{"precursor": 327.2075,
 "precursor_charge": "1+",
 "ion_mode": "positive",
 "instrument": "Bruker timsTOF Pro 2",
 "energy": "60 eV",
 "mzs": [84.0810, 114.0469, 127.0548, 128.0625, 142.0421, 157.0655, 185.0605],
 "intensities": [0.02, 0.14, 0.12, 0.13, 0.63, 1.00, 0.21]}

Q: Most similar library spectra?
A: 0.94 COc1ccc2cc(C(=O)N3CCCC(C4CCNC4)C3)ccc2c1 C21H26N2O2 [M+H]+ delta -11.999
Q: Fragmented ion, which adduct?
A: [M+H]+
Q: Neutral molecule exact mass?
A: 326.1994
Q: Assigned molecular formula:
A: C20H26N2O2
Q: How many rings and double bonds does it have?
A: 9
Q: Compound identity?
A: 6-methoxy-N-[1-(propan-2-yl)piperidin-4-yl]naphthalene-2-carboxamide
Q: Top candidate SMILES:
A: COc1ccc2cc(C(=O)NC3CCN(C(C)C)CC3)ccc2c1
